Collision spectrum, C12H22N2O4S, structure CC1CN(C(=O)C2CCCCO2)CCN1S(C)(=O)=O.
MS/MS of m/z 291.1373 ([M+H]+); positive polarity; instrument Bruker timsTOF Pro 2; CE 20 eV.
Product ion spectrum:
67.0548:25[C5H7+] 85.0652:651[C5H9O+] 179.0854:745[C6H15N2O2S+] 181.0816:42 263.1417:62[C11H23N2O3S+] 291.1376:999[C12H23N2O4S+]
CCS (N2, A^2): 160.3
